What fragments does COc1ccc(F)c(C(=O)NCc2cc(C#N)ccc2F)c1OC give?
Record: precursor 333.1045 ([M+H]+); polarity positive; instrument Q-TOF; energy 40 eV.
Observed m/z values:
183.0456(100%); 168.0222(45%); 167.0144(2%); 140.0273(58%); 139.0194(21%); 138.0114(3%); 134.0406(14%)
